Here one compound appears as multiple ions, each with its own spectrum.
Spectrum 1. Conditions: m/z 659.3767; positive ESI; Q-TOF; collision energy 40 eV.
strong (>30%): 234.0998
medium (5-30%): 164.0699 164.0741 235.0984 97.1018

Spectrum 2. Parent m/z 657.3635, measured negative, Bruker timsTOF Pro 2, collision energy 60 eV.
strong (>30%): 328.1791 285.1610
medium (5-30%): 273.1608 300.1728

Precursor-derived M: 329.1847 from 659.3767 as [2M+H]+; 329.1854 from 657.3635 as [2M-H]-.
1. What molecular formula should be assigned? C17H23N5O2
2. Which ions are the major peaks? from the [2M+H]+ precursor, 234.0998 C10H12N5O2+, 164.0699 C9H10NO2+, 97.1018 C7H13+
3. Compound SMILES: CC1CCCCC1OCC(=O)Nc1ccc(Cc2nnn[nH]2)cc1
